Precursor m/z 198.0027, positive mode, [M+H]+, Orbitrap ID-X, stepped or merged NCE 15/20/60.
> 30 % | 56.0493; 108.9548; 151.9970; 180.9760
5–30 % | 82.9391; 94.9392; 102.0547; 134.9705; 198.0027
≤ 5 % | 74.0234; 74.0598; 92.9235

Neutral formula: C5H11NO2Se. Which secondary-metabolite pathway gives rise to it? Amino acids and Peptides / Small peptides. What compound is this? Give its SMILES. C[Se]CCC(N)C(=O)O. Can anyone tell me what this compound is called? L-selenomethionine. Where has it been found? Homo sapiens, Allium sativum.
